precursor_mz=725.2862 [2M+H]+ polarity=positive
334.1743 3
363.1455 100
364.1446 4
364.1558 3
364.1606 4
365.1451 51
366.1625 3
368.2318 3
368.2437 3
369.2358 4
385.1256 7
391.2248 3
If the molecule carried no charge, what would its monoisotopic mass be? 362.1397. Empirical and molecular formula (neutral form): C19H23ClN2O3. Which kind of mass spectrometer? Bruker timsTOF Pro 2. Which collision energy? 20 eV. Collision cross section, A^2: 267.0.
